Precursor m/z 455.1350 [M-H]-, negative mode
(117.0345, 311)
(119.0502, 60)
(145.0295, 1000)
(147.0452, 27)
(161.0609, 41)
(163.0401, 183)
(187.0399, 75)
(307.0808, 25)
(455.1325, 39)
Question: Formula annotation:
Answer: C24H24O9
Question: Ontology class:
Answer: Cinnamic acid esters
Question: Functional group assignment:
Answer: ester, phenol, alcohol, glycoside, benzene ring
Question: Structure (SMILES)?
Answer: O=C(C=Cc1ccc(O)cc1)OCC1OC(OC(=O)C=Cc2ccccc2)C(O)C(O)C1O
Question: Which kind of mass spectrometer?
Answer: Orbitrap ID-X
Question: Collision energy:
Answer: NCE 20/30/60 merged
